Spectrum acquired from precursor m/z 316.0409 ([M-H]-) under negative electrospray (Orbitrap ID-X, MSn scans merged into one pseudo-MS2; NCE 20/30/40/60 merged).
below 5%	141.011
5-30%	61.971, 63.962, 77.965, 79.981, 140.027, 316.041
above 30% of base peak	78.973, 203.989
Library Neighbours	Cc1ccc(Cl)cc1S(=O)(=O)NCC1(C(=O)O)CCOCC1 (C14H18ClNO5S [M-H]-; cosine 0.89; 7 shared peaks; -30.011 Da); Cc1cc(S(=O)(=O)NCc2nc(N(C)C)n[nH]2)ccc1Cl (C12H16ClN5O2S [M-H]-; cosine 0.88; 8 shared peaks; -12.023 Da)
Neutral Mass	317.0489
Formula	C13H16ClNO4S
Smiles	Cc1cc(Cl)ccc1S(=O)(=O)NCC1(C(=O)O)CCC1
